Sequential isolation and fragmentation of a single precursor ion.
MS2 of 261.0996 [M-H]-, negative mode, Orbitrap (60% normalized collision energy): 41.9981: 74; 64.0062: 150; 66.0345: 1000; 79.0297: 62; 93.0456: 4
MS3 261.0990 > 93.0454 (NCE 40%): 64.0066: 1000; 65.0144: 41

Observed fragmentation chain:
C12H13N4O3- -(C7H8N2O3)-> C5H5N2-
FORMULA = C12H14N4O3
SMILES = c1(C(=O)NC(C)C(=O)O)cnn(C)c1-n1cccc1
NAME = (2R)-2-{[1-methyl-5-(1H-pyrrol-1-yl)-1H-pyrazol-4-yl]formamido}propanoic acid
